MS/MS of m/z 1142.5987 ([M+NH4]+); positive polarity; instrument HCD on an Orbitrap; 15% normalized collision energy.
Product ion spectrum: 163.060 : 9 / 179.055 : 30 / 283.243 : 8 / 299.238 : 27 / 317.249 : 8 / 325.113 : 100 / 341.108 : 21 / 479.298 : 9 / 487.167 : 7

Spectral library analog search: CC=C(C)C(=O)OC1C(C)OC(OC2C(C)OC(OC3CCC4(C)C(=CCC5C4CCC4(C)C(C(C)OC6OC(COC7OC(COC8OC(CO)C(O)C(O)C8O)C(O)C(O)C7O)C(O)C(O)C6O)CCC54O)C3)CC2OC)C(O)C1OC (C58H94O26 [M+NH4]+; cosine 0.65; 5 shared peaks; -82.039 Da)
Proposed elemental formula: C53H88O25
What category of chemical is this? Steroidal glycosides
Structure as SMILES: COC1CC(OC2CCC3(C)C(=CCC4C3CCC3(C)C(C(C)O)CCC43O)C2)OC(C)C1OC1OC(C)C(OC2OC(COC3OC(COC4OC(CO)C(O)C(O)C4O)C(O)C(O)C3O)C(O)C(O)C2O)C(OC)C1O
